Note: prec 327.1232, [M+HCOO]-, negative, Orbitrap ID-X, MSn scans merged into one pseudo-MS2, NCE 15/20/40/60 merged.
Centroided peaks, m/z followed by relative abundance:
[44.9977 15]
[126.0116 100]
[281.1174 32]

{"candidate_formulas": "C13H19ClN4O (+0.9 ppm), C16H20F2S (-1.4 ppm), C11H15FN6O2 (+3.4 ppm); 13 CHNOPSFCl formulas within 5 ppm", "formula": "C13H19ClN4O", "groups": "secondary amine; tertiary amine; urea; benzene ring; piperazine; aryl chloride", "smiles": "O=C(NCCN1CCNCC1)Nc1ccc(Cl)cc1"}
